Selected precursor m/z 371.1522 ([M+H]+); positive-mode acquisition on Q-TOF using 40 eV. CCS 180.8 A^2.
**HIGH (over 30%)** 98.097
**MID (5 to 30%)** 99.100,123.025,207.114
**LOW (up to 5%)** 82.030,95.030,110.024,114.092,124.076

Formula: C19H19FN4O3
Rdbe: 12
Smiles: c1conc1CC(=O)N1CCCCCC1c1noc(-c2ccc(F)cc2)n1
